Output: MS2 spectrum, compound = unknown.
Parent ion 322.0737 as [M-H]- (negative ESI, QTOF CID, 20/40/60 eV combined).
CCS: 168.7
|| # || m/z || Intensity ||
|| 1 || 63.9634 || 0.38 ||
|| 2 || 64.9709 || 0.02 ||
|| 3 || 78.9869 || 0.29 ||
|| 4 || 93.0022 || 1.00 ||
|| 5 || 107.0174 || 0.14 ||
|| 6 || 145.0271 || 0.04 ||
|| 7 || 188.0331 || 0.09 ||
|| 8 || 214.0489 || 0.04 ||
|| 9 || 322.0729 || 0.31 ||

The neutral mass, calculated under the [M-H]- assumption, is 322.0737 + 1.0073 = 323.0810 Da.
67 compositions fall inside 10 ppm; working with C13H16F3NO3S (+2.1 ppm; RDBE 5).
MS2 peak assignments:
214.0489 C10H7F3NO-, loss of C3H8O2S
188.0331 C8H5F3NO-, loss of C5H10O2S
145.0271 C7H4F3-, loss of C6H11NO3S
107.0174 C3H7O2S-, loss of C10H8F3NO
93.0022 C2H5O2S-, loss of C11H10F3NO
78.9869 CH3O2S-, loss of C12H12F3NO
63.9634 O2S-, loss of C13H15F3NO
Fragments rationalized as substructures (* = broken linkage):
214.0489 *C(C)NC(=O)c1ccc(C(F)(F)F)cc1
188.0331 *NC(=O)c1ccc(C(F)(F)F)cc1
145.0271 *c1ccc(C(F)(F)F)cc1
107.0174 *CS(=O)(=O)CC
The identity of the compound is CCS(=O)(=O)CC(C)NC(=O)c1ccc(C(F)(F)F)cc1, formula C13H16F3NO3S.
